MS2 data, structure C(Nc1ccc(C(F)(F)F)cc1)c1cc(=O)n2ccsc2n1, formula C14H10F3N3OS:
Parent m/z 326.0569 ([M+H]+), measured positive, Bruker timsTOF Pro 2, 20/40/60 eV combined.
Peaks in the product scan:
strong (>30%): 326.0573 [C14H11F3N3OS+] 175.0373 226.0482 123.0558 109.0452 [C7H6F+]
medium (5-30%): 137.0172 [C6H5N2S+] 95.0243 165.0122 [C7H5N2OS+] 198.0531 83.0292 161.0451 145.0268 [C7H4F3+] 101.0172 111.0017 199.0516 284.0475
